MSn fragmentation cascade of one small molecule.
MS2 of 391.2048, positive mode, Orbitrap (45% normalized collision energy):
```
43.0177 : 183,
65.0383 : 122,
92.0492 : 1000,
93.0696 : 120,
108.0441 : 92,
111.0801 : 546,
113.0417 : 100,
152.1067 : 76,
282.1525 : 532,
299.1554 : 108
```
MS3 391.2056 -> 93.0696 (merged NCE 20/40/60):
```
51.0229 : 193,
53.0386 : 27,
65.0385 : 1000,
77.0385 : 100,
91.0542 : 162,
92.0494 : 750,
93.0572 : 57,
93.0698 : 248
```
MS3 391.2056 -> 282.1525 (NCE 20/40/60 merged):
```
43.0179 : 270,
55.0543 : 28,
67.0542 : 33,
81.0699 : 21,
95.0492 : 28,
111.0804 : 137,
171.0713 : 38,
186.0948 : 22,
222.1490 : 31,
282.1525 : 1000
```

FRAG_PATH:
C21H31N2O3S+ -(C14H22N2O3S)-> C7H9+
C21H31N2O3S+ -(C6H7NO)-> C15H24NO2S+
Q: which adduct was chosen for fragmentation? [M+H]+
Suggest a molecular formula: C21H30N2O3S
Canonical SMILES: CC12CC(CN3CCOC4(CCS(=O)(=Nc5ccccc5)CC4)C3)(CO1)C2
